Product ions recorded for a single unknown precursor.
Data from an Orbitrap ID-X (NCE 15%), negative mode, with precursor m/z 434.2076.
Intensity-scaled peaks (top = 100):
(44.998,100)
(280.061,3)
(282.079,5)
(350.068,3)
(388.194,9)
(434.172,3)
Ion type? [M+HCOO]-
Give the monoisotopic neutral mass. 389.2103
Determine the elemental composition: C24H27N3O2
Rings/DBs: 13
Propose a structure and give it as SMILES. O=C(C1CC1)N1CCN(C(=O)C(c2ccccc2)N2CCc3ccccc32)CC1
